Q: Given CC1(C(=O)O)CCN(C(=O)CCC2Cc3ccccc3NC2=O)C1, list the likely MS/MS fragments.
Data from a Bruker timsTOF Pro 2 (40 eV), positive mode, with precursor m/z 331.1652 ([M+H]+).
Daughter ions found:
strong (>30%): 174.0919 [C11H12NO+]
medium (5-30%): 132.0454 [C8H6NO+] 146.0610 [C9H8NO+] 146.0974 [C10H12N+] 158.0612 [C10H8NO+] 202.0870 [C12H12NO2+]
weak (<5%): 84.0822 [C5H10N+] 112.0768 [C6H10NO+] 118.0659 [C8H8N+] 130.0873 [C6H12NO2+]
CCS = 177.8
